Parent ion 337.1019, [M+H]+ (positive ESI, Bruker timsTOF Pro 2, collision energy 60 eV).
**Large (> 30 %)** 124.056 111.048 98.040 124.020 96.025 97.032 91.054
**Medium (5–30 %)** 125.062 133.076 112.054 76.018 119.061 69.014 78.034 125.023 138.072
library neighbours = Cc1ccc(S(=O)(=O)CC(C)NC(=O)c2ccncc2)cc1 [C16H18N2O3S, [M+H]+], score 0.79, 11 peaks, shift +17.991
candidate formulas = C16H17FN2O3S (+0.7 ppm), C12H21F4O2PS (+3.0 ppm), C19H16N2O2S (+4.1 ppm), C10H19F3N2O5S (-6.1 ppm); 91 CHNOPSFCl formulas within 10 ppm
formula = C16H17FN2O3S
fragments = 124.020 C6H3FNO+, 98.040 C5H5FN+, 96.025 C5H3FN+
smiles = Cc1ccc(S(=O)(=O)CC(C)NC(=O)c2ccncc2F)cc1
